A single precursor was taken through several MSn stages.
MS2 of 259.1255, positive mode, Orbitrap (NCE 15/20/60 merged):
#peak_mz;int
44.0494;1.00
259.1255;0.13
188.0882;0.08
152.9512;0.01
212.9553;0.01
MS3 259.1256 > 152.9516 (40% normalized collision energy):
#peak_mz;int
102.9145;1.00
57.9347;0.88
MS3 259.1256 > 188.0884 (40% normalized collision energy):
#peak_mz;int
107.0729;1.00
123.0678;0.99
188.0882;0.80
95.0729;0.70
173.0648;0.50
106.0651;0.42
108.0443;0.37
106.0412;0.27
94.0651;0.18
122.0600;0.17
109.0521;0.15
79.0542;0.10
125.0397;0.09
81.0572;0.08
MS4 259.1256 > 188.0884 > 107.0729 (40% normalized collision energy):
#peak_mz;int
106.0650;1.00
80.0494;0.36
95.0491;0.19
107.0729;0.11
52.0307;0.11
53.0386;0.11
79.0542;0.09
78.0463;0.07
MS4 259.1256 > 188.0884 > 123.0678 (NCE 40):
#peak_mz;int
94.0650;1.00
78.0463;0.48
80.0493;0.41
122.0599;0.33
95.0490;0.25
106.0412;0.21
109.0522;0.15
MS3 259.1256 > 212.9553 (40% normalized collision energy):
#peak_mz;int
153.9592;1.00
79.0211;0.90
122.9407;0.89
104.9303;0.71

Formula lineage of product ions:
C12H17F2N2O2+ -(C3H5NO)-> C9H12F2NO+ -(C2H3F2O)-> C7H9N+
C12H17F2N2O2+ -(C3H5NO)-> C9H12F2NO+ -(C2H3F2)-> C7H9NO+
Q: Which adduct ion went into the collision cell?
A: [M+H]+
Q: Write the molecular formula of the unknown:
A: C12H16F2N2O2
Q: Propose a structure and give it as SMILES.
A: c1c(NC(=O)C(C)N)ccc(C)c1OCC(F)F
